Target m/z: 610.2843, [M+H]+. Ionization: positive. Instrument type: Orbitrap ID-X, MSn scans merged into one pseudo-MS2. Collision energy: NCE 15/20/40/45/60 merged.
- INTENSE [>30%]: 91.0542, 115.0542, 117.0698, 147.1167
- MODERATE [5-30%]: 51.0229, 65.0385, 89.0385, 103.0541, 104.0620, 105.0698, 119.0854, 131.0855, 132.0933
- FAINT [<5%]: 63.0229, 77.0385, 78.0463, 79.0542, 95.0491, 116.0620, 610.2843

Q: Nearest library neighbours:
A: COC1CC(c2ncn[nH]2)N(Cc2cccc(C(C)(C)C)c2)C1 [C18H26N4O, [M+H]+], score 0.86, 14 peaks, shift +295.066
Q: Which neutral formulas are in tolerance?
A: C35H39N5O3S (-0.6 ppm), C29H38F3N5O6 (-0.6 ppm), C25H42F6N3O5P (+0.7 ppm), C25H45F5N3O4PS (-3.0 ppm), C27H37F6N5O4 (+3.4 ppm); 234 CHNOPSFCl formulas within 5 ppm
Q: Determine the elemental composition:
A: C35H39N5O3S
Q: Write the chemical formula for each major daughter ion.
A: 147.1167 C11H15+, 117.0698 C9H9+, 91.0542 C7H7+
Q: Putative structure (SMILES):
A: CCn1c(CCCc2ccc(-c3ccc(NS(=O)(=O)c4ccccc4)cn3)cc2)nn(Cc2ccc(C(C)(C)C)cc2)c1=O
